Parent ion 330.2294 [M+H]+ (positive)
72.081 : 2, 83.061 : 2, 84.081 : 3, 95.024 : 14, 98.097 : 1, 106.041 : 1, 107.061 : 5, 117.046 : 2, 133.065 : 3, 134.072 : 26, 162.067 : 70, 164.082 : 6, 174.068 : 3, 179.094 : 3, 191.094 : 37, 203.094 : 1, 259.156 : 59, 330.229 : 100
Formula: C18H27N5O
Fragments: 259.156 C14H19N4O+, 191.094 C9H11N4O+, 162.067 C8H8N3O+
Diagnostic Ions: 84.081 = tetrahydropyridinium (piperidine type)
Groups: amide, tertiary amine, piperidine, pyrrolidine, pyrimidine
Smiles: CC1(N2CCCC2)CCN(C(=O)c2cnc(C3CC3)nc2N)CC1
Instrument: Bruker timsTOF Pro 2
Collision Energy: stepped 20/40/60 eV
Ccs: 188.8
